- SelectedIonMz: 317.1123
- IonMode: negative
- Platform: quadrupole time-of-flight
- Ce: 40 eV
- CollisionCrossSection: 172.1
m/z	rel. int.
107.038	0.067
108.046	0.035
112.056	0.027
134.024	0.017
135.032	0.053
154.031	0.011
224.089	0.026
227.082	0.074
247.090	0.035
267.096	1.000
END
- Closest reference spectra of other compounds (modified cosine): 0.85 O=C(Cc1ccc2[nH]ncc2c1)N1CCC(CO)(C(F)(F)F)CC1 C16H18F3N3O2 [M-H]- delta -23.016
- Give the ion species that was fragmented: [M-H]-
- Composition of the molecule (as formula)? C14H17F3N2O3
- Write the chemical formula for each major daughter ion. 267.096 C13H13F2N2O2-; 135.032 C7H5NO2-; 107.038 C6H5NO-
- Structure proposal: C1CC(CO)(C(F)(F)F)CCN1C(=O)c1c[nH]c(=O)cc1C
